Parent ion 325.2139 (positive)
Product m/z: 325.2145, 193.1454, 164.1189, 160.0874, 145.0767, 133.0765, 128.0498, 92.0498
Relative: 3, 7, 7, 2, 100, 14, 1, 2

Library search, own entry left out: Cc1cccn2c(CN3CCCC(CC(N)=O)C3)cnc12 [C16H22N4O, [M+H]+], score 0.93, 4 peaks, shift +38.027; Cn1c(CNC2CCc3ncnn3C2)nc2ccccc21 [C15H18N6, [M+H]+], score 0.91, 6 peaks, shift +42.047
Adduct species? [M+H]+
What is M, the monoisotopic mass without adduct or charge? 324.2062
Which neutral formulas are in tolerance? C18H24N6 (+1.2 ppm), C14H29FN2O5 (+1.8 ppm), C17H34ClFS (+3.8 ppm), C17H28N2O4 (+5.3 ppm), C11H29N6O3P (+8.5 ppm); 23 CHNOPSFCl formulas within 10 ppm
Elemental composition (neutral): C18H24N6
Which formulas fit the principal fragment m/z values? 193.1454 C10H17N4+, 145.0767 C9H9N2+, 133.0765 C8H9N2+
Identify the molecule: N-[(1-methyl-1H-1,3-benzodiazol-2-yl)methyl]-2-(propan-2-yl)-5H,6H,7H,8H-[1,2,4]triazolo[1,5-a]pyridin-6-amine
Write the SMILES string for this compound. CC(C)c1nc2n(n1)CC(NCc1nc3ccccc3n1C)CC2
MS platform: Bruker timsTOF Pro 2
CE: 40 eV
CCS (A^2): 177.0
